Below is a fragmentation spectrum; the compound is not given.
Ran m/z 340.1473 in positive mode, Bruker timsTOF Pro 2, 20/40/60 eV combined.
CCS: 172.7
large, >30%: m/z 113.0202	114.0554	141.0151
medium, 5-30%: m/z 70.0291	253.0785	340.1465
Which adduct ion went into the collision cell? [M+H]+
Neutral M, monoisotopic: 339.1394
Report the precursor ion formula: C16H20F2N3O3+
Note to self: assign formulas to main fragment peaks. 253.0785 C12H11F2N2O2+; 141.0151 C7H3F2O+; 114.0554 C5H8NO2+; 113.0202 C6H3F2+; 70.0291 C3H4NO+
Which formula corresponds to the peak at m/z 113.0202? C6H3F2+
Losses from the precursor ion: C4H9NO (morpholine) to 253.0785
What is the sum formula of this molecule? C16H19F2N3O3
Count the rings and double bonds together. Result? 8
Contained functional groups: amide; urea; benzene ring; piperazine; morpholine; aryl fluoride
Structure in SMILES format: O=C(c1ccc(F)c(F)c1)N1CCN(C(=O)N2CCOCC2)CC1
Title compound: 4-[4-(3,4-difluorobenzoyl)piperazine-1-carbonyl]morpholine
